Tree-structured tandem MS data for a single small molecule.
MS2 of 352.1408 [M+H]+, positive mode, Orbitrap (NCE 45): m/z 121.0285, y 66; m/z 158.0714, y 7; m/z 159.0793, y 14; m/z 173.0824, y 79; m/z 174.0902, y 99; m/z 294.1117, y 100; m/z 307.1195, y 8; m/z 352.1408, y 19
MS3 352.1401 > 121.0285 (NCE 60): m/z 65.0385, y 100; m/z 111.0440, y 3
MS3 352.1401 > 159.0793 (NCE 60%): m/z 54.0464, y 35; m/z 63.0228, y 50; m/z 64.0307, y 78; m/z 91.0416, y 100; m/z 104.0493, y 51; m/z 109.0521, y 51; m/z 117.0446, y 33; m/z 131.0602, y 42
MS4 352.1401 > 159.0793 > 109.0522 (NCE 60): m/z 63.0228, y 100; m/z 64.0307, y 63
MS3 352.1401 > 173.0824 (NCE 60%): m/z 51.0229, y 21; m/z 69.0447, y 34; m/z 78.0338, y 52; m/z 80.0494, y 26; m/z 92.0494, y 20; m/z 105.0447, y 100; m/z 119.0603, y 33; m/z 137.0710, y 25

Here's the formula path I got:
C18H18N5O3+ -(C11H13N5O)-> C7H5O2+
C18H18N5O3+ -(C9H9N2O3)-> C9H9N3+
C18H18N5O3+ -(C9H9NO3)-> C9H9N4+
{"formula": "C18H17N5O3", "smiles": "n1(-c2cc(CNC(=O)c3ccc(OCC(N)=O)cc3)ccn2)ccnc1"}
